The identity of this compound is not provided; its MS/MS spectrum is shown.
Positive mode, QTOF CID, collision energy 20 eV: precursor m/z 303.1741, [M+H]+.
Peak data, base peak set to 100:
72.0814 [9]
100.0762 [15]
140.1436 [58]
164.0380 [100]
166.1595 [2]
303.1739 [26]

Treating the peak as [M+H]+ leaves a neutral of 303.1741 - 1.0073 = 302.1668 Da.
19 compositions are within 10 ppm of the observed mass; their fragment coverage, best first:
C12H20F2N6O +0.5 ppm, 100%
C14H26N2O3S +1.4 ppm, 100%
C14H24ClFN4 -1.8 ppm, 92%
C15H19FN6 +4.3 ppm, 92%
C14H23FN2O4 +8.7 ppm, 46%
While C14H26N2O3S and C12H20F2N6O explain an equal share of the peaks, the assignment goes to C14H26N2O3S (+1.4 ppm, RDBE 3).
Sub-formulas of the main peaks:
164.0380 C5H10NO3S+, loss of C9H17N
140.1436 C9H18N+, loss of C5H9NO3S
100.0762 C5H10NO+, loss of C9H17NO2S
72.0814 C4H10N+, loss of C10H17NO3S
So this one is 2-{7-azaspiro[4.5]decane-7-sulfonyl}-N,N-dimethylpropanamide, C14H26N2O3S, with SMILES CC(C(=O)N(C)C)S(=O)(=O)N1CCCC2(CCCC2)C1.
